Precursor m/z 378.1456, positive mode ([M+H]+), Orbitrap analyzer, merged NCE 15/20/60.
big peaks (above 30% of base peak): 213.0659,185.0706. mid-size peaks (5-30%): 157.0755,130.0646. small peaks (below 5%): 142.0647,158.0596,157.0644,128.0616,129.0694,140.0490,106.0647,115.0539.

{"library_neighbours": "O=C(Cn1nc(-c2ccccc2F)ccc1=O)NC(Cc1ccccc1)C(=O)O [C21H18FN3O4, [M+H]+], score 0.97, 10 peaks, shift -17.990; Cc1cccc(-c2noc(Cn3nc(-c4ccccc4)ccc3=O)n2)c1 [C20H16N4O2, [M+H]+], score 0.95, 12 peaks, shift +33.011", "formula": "C21H19N3O4", "fragments": "213.0659 C12H9N2O2+, 185.0706 C11H9N2O+, 157.0755 C10H9N2+, 142.0647 C10H8N+, 130.0646 C9H8N+", "rdbe": "14", "smiles": "O=C(Cn1nc(-c2ccccc2)ccc1=O)NC(Cc1ccccc1)C(=O)O"}
